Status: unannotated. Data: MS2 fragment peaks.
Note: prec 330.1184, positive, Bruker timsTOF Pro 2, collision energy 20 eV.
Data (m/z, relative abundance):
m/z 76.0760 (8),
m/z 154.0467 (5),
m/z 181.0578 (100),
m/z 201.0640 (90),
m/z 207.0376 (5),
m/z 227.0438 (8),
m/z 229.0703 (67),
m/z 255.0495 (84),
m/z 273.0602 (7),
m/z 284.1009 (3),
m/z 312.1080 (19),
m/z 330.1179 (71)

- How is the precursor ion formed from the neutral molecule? [M+H]+
- Which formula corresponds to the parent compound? C13H14F3N5O2
- What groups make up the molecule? alcohol; urea; benzene ring; trifluoromethyl
- Assigned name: 3-[(2R)-2-hydroxypropyl]-1-{1-[2-(trifluoromethyl)phenyl]-1H-1,2,3-triazol-4-yl}urea
- Assigned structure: CC(O)CNC(=O)Nc1cn(-c2ccccc2C(F)(F)F)nn1
